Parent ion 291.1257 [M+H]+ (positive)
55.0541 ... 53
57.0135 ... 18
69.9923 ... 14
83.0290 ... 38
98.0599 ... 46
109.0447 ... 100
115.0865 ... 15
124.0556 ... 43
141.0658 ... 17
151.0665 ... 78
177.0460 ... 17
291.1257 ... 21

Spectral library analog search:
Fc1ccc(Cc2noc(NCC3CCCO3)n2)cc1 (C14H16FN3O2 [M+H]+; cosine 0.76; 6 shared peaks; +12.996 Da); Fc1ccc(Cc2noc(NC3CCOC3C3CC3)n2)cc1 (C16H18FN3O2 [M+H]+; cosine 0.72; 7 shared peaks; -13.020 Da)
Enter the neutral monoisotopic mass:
290.1179
Molecular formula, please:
C14H15FN4O2
Formula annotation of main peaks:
177.0460 C9H6FN2O+; 151.0665 C8H8FN2+; 109.0447 C7H6F+; 98.0599 C5H8NO+; 55.0541 C4H7+
In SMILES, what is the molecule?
C1CCCN1C(=O)Nc1nc(Cc2ccc(F)cc2)no1
Instrument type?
Orbitrap ID-X, MSn scans merged into one pseudo-MS2
Collision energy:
stepped or merged NCE 15/20/40/60
